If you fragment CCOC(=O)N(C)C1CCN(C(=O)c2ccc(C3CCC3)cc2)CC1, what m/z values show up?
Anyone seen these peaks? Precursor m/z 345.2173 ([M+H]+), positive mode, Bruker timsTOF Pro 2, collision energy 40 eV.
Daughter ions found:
High: 131.050 159.081
Mid: 103.054
Collision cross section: 192.8
